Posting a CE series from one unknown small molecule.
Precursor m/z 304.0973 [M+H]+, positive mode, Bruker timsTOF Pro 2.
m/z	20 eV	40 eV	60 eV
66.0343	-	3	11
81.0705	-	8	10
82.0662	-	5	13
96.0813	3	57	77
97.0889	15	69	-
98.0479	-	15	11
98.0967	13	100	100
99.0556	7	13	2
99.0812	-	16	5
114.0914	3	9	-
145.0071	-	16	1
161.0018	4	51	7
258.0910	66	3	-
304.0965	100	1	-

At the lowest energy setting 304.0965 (C11H18N3O5S+) is the base peak; at the highest, 98.0967 (C6H12N+) is.
1. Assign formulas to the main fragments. 258.0910 C10H16N3O3S+, 161.0018 C4H5N2O3S+, 145.0071 C4H5N2O2S+, 99.0812 C6H11O+, 99.0556 C4H7N2O+, 98.0967 C6H12N+, 98.0479 C4H6N2O+, 97.0889 C6H11N+
2. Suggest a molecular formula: C11H17N3O5S
3. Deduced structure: CCC1(C(=O)O)CCCN1S(=O)(=O)c1c(N)noc1C
